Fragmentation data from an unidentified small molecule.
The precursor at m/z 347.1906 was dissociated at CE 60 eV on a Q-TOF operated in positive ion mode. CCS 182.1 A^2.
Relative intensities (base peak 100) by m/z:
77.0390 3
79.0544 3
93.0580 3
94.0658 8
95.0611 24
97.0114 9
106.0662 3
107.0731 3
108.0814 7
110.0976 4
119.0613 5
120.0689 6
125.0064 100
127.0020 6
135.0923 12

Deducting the [M+H]+ adduct from the precursor gives 347.1906 - 1.0073 = 346.1833 Da.
For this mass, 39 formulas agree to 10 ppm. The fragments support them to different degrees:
C15H27FN4O2S -1.6 ppm, 100%
C18H26N4OS +1.7 ppm, 97%
C15H24F2N4O3 +4.8 ppm, 100%
C14H26N4O6 -5.5 ppm, 98%
Although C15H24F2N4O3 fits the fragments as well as C18H26N4OS does, the formula is C18H26N4OS (+1.7 ppm, RDBE 8).
Which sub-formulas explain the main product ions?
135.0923 C8H11N2+, loss of C10H16N2OS
125.0064 C6H5OS+, loss of C12H22N4
97.0114 C5H5S+, loss of C13H22N4O
95.0611 C5H7N2+, loss of C13H20N2OS
94.0658 C6H8N+, loss of C12H19N3OS
Give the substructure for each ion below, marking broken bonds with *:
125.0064 *C(=O)c1sccc1C
97.0114 *c1sccc1C
95.0611 *C(*)c1cnn(C)c1
94.0658 *C1CCCN(C)C1*
Conclusion: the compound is Cc1ccsc1C(=O)N(C)CC1CCCN(C)C1c1cnn(C)c1, formula C18H26N4OS.
